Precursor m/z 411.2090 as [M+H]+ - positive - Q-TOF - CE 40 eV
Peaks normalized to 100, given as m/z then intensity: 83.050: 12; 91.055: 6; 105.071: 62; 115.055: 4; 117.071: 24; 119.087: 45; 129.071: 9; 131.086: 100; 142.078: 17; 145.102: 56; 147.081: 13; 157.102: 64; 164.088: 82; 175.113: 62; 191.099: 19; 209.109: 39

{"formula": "C24H27FN2O3", "smiles": "Cc1ccccc1C1(C(=O)NC2CCCN(c3ccccc3F)C2=O)CCOCC1"}
